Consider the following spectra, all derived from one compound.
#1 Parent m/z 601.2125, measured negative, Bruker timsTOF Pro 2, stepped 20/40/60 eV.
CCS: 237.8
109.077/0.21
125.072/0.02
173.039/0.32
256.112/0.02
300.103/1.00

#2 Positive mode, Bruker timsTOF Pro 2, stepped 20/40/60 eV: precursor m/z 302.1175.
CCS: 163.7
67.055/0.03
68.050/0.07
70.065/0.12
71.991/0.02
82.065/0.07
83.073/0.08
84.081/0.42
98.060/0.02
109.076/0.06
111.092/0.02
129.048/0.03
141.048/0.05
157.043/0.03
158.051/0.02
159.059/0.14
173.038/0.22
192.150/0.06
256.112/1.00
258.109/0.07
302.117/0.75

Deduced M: 301.1099 from 601.2125 as [2M-H]-, 301.1102 from 302.1175 as [M+H]+.
Elemental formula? C12H19N3O4S. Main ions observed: from the [2M-H]- precursor, 300.103 C12H18N3O4S-, 173.039 C6H9N2O2S-, 109.077 C6H9N2-. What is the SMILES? CC(C)c1nc(S(=O)(=O)N2C(C)CCC2C(=O)O)c[nH]1.
